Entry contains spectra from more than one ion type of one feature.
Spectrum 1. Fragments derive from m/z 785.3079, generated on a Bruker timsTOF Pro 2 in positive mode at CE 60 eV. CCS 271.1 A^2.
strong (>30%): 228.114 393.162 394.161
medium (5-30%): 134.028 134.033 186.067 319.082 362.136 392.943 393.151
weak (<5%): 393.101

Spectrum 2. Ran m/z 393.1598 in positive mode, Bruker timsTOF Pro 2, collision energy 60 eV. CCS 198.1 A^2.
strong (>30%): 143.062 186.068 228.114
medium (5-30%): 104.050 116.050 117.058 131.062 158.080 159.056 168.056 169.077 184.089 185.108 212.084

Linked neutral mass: 392.1503 from 785.3079 as [2M+H]+, 392.1525 from 393.1598 as [M+H]+
1. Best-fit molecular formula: C18H24N4O4S
2. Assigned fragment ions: from the [M+H]+ precursor, 228.114 C13H14N3O+, 212.084 C12H10N3O+, 185.108 C12H13N2+, 168.056 C10H6N3+, 143.062 C9H7N2+
3. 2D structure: COC1CS(=O)(=O)CC1NC(=O)Nc1cnn(-c2ccccc2)c1C(C)C
